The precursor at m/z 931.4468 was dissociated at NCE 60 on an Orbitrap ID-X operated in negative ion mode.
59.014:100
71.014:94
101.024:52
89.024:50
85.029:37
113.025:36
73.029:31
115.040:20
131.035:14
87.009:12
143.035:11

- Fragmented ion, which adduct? [M+Cl]-
- Monoisotopic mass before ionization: 896.4770
- Which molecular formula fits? C46H72O17
- Major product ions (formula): 101.024 C4H5O3-, 89.024 C3H5O3-, 85.029 C4H5O2-, 71.014 C3H3O2-, 59.014 C2H3O2-
- Output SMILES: C1CC2C(CC=C3CC(OC(C)=O)CC(OC4OC(C)C(O)C(OC5OCC(O)C(O)C5O)C4OC4OC(C)C(O)C(O)C4O)C32C)C2CC3OC4(CCC(C)CO4)C(C)C3C12C
- Name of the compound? ophiopojaponin C
